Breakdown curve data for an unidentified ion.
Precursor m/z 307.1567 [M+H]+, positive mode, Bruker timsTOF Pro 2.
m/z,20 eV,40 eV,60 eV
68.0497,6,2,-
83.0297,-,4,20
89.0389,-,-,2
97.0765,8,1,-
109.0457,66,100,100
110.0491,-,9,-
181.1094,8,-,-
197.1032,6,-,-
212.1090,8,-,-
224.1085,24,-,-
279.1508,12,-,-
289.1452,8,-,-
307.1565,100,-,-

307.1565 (C15H20FN4O2+) is most intense at low collision energy but is overtaken by 109.0457 (C7H6F+) at high collision energy.
Q: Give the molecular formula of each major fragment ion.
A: 224.1085 C12H15FNO2+, 109.0457 C7H6F+
Q: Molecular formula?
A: C15H19FN4O2
Q: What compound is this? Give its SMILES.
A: Cn1cc(CN(CCCC(=O)O)Cc2ccc(F)cc2)nn1
